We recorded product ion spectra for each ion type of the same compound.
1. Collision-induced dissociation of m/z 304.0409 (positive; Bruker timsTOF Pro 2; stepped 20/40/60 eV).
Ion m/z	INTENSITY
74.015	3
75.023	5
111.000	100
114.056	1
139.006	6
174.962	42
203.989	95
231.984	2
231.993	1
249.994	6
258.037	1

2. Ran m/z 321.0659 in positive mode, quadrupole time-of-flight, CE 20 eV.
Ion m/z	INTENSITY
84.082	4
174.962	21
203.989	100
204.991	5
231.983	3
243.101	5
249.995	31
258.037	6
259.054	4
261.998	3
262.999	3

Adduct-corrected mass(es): 303.0336 from 304.0409 as [M+H]+, 303.0321 from 321.0659 as [M+NH4]+.
Q: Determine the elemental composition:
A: C12H14ClNO4S
Q: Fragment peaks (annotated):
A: from the [M+NH4]+ precursor, 258.037 C11H13ClNO2S+, 249.995 C8H9ClNO4S+, 203.989 C7H7ClNO2S+, 174.962 C6H4ClO2S+, 84.082 C5H10N+
Q: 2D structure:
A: O=C(O)CN(CC1CC1)S(=O)(=O)c1cccc(Cl)c1
Q: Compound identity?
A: 2-[N-(cyclopropylmethyl)-3-chlorobenzenesulfonamido]acetic acid
